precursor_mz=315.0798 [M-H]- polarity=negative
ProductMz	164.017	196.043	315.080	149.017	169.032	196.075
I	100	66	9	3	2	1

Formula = C16H16N2O3S
Fragments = 196.043 C9H10NO2S-; 164.017 C8H6NOS-
Smiles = COC(=O)c1c(NC(=O)Nc2ccccc2)sc2c1CCC2
Instrument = Orbitrap ID-X
Collision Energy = 15% (normalized)
